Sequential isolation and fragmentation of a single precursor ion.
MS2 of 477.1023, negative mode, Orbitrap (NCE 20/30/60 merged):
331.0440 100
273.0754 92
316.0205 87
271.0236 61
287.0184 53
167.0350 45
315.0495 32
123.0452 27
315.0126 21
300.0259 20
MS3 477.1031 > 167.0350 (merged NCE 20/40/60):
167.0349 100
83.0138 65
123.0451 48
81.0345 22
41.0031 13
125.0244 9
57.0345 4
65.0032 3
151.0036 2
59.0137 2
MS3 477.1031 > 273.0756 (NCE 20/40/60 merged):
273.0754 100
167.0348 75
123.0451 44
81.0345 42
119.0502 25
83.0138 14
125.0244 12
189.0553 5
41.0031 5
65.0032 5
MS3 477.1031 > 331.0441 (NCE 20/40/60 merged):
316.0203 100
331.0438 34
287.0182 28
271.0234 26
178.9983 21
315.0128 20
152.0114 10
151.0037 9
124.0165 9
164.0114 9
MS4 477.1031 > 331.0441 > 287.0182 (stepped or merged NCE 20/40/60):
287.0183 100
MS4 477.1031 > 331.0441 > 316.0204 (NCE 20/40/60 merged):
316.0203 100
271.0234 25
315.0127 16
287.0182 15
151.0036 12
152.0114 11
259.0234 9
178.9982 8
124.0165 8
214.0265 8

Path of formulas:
C22H21O12- -(C14H14O8)-> C8H7O4-
C22H21O12- -(C7H8O7)-> C15H13O5-
C22H21O12- -(C6H10O4)-> C16H11O8- -(C2H4O)-> C14H7O7-
C22H21O12- -(C6H10O4)-> C16H11O8- -(CH3)-> C15H8O8-
adduct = [M-H]-
formula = C22H22O12
smiles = COc1c(O)cc(-c2oc3cc(O)cc(O)c3c(=O)c2OC2OC(C)C(O)C(O)C2O)cc1O
name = Mearnsitrin
